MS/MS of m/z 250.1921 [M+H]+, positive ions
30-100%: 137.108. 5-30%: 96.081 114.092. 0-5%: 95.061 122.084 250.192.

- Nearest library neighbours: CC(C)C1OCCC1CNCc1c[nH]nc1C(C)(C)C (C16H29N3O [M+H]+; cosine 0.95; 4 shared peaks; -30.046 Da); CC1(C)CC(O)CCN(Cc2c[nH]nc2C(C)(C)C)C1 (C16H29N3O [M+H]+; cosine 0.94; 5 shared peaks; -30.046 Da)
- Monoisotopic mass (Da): 249.1841
- Which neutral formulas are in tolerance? C11H24FN3O2 (-1.7 ppm), C14H23N3O (+2.9 ppm), C12H28NO2P (-3.8 ppm), C13H28ClNO (-4.5 ppm), C7H20FN9 (+9.0 ppm)
- Which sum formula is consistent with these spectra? C14H23N3O
- Give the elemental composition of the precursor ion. C14H24N3O+
- Which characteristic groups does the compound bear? alcohol; tertiary amine; pyrrolidine; pyrazole
- Can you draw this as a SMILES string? CC(C)(C)c1n[nH]cc1CN1CC(O)C2(CC2)C1
- What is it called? 5-[(3-tert-butyl-1H-pyrazol-4-yl)methyl]-5-azaspiro[2.4]heptan-7-ol
- Instrument: Bruker timsTOF Pro 2
- CE: 20 eV
- CCS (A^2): 162.6
